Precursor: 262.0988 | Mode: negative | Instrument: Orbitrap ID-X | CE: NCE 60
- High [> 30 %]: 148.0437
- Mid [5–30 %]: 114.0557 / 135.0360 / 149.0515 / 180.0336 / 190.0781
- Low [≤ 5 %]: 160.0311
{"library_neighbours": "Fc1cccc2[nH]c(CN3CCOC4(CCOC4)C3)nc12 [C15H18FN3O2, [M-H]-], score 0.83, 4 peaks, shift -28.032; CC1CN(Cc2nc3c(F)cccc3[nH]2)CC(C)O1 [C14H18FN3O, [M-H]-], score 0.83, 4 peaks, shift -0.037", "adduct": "[M-H]-", "neutral_mass": "263.1070", "formula": "C13H14FN3O2", "precursor_ion": "C13H13FN3O2-", "smiles": "C1(C(=O)O)CCCN1Cc1nc2c(F)cccc2[nH]1"}
